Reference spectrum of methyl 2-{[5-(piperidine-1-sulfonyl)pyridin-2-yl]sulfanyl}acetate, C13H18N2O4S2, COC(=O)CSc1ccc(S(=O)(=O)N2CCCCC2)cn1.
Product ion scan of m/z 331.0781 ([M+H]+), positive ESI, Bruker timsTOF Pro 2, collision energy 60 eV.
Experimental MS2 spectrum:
- 123.014: 999 C6H5NS+
- 78.034: 952 C5H4N+
- 140.017: 676 C6H6NOS+
- 124.021: 599 C6H6NS+
- 84.081: 491 C5H10N+
- 80.050: 472 C5H6N+
- 97.011: 390
- 110.991: 323
- 112.022: 277 C5H6NS+
- 139.010: 211 C6H5NOS+
- 168.012: 183 C7H6NO2S+
- 94.995: 174 C5H3S+
- 96.003: 171
- 82.995: 169
- 111.014: 116 C5H5NS+
- 122.006: 114 C6H4NS+
CCS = 175.3
